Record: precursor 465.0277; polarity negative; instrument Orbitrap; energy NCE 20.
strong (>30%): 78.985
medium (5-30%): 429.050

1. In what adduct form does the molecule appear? [M+Cl]-
2. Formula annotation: C18H20ClFN2O3S2
3. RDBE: 9
4. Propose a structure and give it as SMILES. CS(=O)(=O)N(CC(=O)NCCSCc1cccc(Cl)c1)c1ccc(F)cc1
